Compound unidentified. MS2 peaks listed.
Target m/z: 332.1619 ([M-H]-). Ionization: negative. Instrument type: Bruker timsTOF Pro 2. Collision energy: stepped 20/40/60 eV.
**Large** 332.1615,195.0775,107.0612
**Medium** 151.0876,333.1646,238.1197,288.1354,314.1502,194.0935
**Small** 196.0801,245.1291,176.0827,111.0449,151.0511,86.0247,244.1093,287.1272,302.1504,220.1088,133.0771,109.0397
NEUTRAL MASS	333.1689
PRECURSOR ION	C17H22N3O4-
FRAGMENTS	288.1354 C15H18N3O3-; 238.1197 C11H16N3O3-; 195.0775 C9H11N2O3-; 151.0876 C8H11N2O-; 107.0612 C6H7N2-
FORMULA	C17H23N3O4
RDBE	8
GROUPS	amide, alcohol, furan, pyrazole
SMILES	Cc1ccc(CN(CCO)C(=O)c2n[nH]c3c2CC(C)OC3C)o1
